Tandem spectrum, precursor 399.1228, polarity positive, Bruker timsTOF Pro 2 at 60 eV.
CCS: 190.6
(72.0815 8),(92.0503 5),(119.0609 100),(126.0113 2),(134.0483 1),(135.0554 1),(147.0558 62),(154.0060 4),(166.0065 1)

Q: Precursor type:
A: [M+H]+
Q: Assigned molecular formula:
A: C20H19ClN4O3
Q: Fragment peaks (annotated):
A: 154.0060 C7H5ClNO+, 147.0558 C8H7N2O+, 119.0609 C7H7N2+, 92.0503 C6H6N+, 72.0815 C4H10N+
Q: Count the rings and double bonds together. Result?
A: 13
Q: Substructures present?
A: amide, benzene ring, pyrrolidine, imidazole, aryl chloride
Q: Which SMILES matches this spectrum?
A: O=C(Cn1c(=O)[nH]c2ccccc21)Nc1ccc(Cl)cc1C(=O)N1CCCC1
